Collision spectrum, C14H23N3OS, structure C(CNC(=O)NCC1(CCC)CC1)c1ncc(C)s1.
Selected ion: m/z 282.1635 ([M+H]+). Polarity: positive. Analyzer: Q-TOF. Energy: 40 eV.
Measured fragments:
major [> 30 %]: 169.043 126.037 114.037 | moderate [5–30 %]: 143.064 113.029 73.010 | minor [≤ 5 %]: 171.040
Collision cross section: 171.4
